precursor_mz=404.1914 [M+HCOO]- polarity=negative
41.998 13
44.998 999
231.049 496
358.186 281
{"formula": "C16H24F3N5O", "fragments": "358.186 C16H23F3N5O-; 231.049 C8H6F3N4O-", "neutral_losses": "CH2O2 (formic acid from the adduct) to 358.186", "rdbe": "6", "name": "4,4-dimethyl-N-(2-{[4-(trifluoromethyl)pyrimidin-2-yl]amino}ethyl)azepane-1-carboxamide", "smiles": "CC1(C)CCCN(C(=O)NCCNc2nccc(C(F)(F)F)n2)CC1", "instrument": "Orbitrap ID-X", "collision_energy": "NCE 20%"}
